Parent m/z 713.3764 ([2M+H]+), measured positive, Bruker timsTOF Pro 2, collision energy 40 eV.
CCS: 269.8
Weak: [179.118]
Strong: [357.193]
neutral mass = 356.1848
formula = C19H24N4O3
rdbe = 10
groups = amide; pyridine; piperidine
smiles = CCc1nnc(C2CCCN(C(=O)c3cc(C4CC4)[nH]c(=O)c3)C2C)o1
